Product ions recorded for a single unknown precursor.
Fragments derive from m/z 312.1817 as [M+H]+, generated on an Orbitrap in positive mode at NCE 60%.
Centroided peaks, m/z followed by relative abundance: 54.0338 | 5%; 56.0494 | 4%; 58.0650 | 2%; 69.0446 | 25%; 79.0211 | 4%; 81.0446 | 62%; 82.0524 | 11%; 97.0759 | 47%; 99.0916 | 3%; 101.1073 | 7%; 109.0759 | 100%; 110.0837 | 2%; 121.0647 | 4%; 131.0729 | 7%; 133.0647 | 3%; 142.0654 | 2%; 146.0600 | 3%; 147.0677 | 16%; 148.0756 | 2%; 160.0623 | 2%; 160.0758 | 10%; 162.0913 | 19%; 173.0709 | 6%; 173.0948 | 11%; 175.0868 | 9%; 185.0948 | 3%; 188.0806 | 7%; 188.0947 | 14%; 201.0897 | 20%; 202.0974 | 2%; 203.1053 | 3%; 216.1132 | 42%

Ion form [M+H]+; neutral M computed as 312.1817 - 1.0073 = 311.1744.
5 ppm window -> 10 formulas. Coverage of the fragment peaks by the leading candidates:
C17H21N5O -0.6 ppm, 97%
C9H25N7O3S +1.5 ppm, 26%
C9H23ClFN9 -1.5 ppm, 43%
C12H21F4N5 +3.6 ppm, 65%
C14H22FN5O2 -4.3 ppm, 81%
Most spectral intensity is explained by C17H21N5O; it sits at -0.6 ppm with RDBE 10.
Main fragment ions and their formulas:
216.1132 C12H14N3O+, loss of C5H8N2
201.0897 C11H11N3O+, loss of C6H11N2
188.0947 C11H12N2O+, loss of C6H10N3
109.0759 C6H9N2+, loss of C11H13N3O
97.0759 C5H9N2+, loss of C12H13N3O
81.0446 C4H5N2+, loss of C13H17N3O
69.0446 C3H5N2+, loss of C14H17N3O
Bond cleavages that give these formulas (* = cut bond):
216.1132 *CNc1ncc(-c2ccc(OC)cc2)n1C
201.0897 *Nc1ncc(-c2ccc(OC)cc2)n1C
188.0947 *c1ncc(-c2ccc(OC)cc2)n1C
109.0759 *Cc1nccn1CC
Verdict: CCn1ccnc1CNc1ncc(-c2ccc(OC)cc2)n1C (formula C17H21N5O).
